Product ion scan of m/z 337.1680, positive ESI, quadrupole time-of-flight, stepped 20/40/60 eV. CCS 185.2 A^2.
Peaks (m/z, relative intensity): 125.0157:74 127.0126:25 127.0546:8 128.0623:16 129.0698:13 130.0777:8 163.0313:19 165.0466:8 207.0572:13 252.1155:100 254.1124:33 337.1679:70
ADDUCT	[M+H]+
NEUTRAL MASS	336.1605
PRECURSOR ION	C18H26ClN2O2+
FRAGMENTS	252.1155 C14H19ClNO+; 163.0313 C10H8Cl+; 125.0157 C7H6Cl+
FORMULA	C18H25ClN2O2
RDBE	7
SMILES	CC(NCC1(c2cccc(Cl)c2)CCOCC1)C(=O)NC1CC1
NAME	2-({[4-(3-chlorophenyl)oxan-4-yl]methyl}amino)-N-cyclopropylpropanamide
